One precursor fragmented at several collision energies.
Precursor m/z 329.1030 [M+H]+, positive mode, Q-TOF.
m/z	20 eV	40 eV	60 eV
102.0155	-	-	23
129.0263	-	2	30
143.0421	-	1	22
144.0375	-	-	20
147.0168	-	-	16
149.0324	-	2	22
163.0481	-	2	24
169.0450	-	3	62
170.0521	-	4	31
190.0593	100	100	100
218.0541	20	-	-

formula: C14H12F4N4O
name: N-(3-fluorophenyl)-2-{methyl[4-(trifluoromethyl)pyrimidin-2-yl]amino}acetamide
smiles: CN(CC(=O)Nc1cccc(F)c1)c1nccc(C(F)(F)F)n1
